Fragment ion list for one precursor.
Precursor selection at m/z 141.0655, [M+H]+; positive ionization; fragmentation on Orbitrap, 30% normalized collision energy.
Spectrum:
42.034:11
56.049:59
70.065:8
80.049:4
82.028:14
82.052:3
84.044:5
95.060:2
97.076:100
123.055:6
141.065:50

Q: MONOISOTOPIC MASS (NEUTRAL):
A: 140.0586
Q: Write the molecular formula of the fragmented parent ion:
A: C6H9N2O2+
Q: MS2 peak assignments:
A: 123.055 C6H7N2O+, 97.076 C5H9N2+, 80.049 C5H6N+
Q: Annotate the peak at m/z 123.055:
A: C6H7N2O+
Q: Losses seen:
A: H2O (water) to 123.055, CO2 (carbon dioxide) to 97.076
Q: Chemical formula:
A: C6H8N2O2
Q: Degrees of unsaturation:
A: 4
Q: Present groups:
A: carboxylic acid, pyrazole
Q: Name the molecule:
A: 1,3-Dimethyl-1H-pyrazole-4-carboxylic acid
Q: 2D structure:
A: Cc1nn(C)cc1C(=O)O
